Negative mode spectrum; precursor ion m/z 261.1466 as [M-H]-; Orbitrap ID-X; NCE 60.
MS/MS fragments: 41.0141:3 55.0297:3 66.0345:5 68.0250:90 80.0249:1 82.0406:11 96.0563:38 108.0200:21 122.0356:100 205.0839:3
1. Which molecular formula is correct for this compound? C12H18N6O
2. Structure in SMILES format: Cc1cc(NC(=O)Cn2cncn2)n(C(C)(C)C)n1
